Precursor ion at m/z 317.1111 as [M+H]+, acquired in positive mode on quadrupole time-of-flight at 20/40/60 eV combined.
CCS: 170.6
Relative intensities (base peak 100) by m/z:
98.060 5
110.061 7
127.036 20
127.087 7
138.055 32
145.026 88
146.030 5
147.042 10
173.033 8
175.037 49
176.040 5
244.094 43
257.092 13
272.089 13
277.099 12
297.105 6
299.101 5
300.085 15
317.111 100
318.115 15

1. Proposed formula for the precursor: C14H16F3N2O3+
2. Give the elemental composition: C14H15F3N2O3
3. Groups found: amide; benzene ring; pyrrolidine; trifluoromethyl
4. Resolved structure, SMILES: NC(=O)C1CCN(C(=O)COc2cccc(C(F)(F)F)c2)C1
